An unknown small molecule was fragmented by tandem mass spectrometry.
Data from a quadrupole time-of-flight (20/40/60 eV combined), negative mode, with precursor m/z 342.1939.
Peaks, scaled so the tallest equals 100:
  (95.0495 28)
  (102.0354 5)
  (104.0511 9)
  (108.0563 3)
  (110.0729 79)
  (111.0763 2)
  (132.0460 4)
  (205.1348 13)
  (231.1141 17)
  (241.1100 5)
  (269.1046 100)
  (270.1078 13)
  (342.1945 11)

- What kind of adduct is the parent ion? [M-H]-
- Identify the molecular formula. C18H25N5O2
- SMILES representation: CCN(CC)C(=O)C(NC(=O)Nc1cc(C)nn1C)c1ccccc1
